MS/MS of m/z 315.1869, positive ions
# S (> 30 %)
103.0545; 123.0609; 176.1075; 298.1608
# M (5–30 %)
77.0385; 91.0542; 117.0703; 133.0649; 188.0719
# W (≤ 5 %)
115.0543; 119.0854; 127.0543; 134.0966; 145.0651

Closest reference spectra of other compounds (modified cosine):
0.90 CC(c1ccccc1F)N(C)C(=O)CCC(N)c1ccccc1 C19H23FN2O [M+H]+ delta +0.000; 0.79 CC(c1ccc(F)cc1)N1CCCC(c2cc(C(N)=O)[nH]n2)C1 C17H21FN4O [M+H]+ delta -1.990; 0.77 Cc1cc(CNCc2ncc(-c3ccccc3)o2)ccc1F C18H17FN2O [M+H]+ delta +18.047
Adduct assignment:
[M+H]+
Anyone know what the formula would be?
C19H23FN2O
Which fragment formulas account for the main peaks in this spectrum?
298.1608 C19H21FNO+, 176.1075 C11H14NO+, 123.0609 C8H8F+, 103.0545 C8H7+, 91.0542 C7H7+
Groups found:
amide; primary amine; benzene ring; aryl fluoride
Top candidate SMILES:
CC(c1ccc(F)cc1)N(C)C(=O)CCC(N)c1ccccc1
MS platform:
Bruker timsTOF Pro 2
Energy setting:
stepped 20/40/60 eV
Collision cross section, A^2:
179.6
